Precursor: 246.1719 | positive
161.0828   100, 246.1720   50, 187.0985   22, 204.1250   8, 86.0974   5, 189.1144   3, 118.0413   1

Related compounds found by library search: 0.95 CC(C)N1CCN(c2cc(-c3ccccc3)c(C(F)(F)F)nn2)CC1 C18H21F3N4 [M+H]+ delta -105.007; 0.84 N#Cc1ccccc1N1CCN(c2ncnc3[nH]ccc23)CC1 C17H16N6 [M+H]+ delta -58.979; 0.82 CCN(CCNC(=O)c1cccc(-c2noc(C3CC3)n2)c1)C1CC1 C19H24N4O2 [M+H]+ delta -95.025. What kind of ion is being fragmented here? [M+H]+. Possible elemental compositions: C10H20FN5O (-2.3 ppm), C13H19N5 (+2.4 ppm), C12H24ClN3 (-5.1 ppm), C12H23NO4 (+7.8 ppm). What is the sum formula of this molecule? C13H19N5. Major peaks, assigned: 204.1250 C10H14N5+; 187.0985 C10H11N4+; 161.0828 C8H9N4+; 86.0974 C5H12N+. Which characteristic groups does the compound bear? tertiary amine; nitrile; piperazine; pyrimidine. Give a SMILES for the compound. Cc1nc(C#N)cc(N2CCN(C(C)C)CC2)n1. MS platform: Bruker timsTOF Pro 2. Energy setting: 20 eV. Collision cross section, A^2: 167.6.
